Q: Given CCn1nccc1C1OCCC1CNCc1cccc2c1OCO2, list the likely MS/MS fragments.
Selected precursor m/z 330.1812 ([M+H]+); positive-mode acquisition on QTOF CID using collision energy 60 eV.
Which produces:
m/z  RA (%)
77.0389  57
79.0546  22
81.0448  7
94.0658  7
105.0343  23
121.0768  18
135.0449  100
137.1080  5
